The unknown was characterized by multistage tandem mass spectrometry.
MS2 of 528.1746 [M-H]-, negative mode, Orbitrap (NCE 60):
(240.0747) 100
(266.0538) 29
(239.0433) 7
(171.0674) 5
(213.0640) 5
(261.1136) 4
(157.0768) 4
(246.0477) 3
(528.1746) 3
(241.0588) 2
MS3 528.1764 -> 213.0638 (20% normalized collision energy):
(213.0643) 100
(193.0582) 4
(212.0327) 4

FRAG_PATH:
C28H21F3N7O- -(C18H13N5O)-> C10H8F3N2-
{"formula": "C28H22F3N7O", "name": "Nilotinib", "smiles": "O=C(Nc1cc(-n2cnc(C)c2)cc(C(F)(F)F)c1)c1ccc(C)c(Nc2nccc(-c3cccnc3)n2)c1"}
